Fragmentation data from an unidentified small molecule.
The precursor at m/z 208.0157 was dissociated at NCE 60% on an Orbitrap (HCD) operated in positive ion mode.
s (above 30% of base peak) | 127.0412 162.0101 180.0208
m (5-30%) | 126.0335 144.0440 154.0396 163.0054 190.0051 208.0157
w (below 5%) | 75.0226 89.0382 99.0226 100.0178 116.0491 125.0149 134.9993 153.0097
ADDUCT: [M+H]+
PRECURSOR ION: C10H7ClNO2+
FRAGMENTS: 180.0208 C9H7ClNO+; 162.0101 C9H5ClN+; 127.0412 C9H5N+
NEUTRAL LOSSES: CO (carbon monoxide) to 180.0208; CH2O2 (formic acid (or H2O + CO)) to 162.0101
FORMULA: C10H6ClNO2
RDBE: 8
GROUPS: carboxylic acid; benzene ring; pyridine; aryl chloride
NAME: 6-chloroquinoline-8-carboxylic acid
SMILES: O=C(O)c1cc(Cl)cc2cccnc12
